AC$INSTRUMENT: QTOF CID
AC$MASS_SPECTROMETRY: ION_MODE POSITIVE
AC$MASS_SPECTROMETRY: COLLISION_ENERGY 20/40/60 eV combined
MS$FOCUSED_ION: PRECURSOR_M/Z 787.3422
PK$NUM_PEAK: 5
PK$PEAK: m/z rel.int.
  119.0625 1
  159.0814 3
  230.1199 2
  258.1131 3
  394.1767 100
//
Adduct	[2M+H]+
Formula	C22H23N3O4
Precursor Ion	C44H47N6O8+
Smiles	CCc1ccc2c(CN3CCN(c4ccccc4[N+](=O)[O-])CC3)cc(=O)oc2c1
